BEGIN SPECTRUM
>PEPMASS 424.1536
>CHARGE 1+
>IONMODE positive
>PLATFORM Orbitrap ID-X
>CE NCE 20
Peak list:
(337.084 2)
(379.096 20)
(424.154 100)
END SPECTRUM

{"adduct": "[M+H]+", "formula": "C22H22ClN5O2", "neutral_losses": "C2H7N (dimethylamine or ethylamine) to 379.096", "class": "Benzodiazepines / 1,4-benzodiazepines", "smiles": "CCNC(=O)CC1N=C(c2ccc(Cl)cc2)c2cc(OC)ccc2-n2c(C)nnc21"}
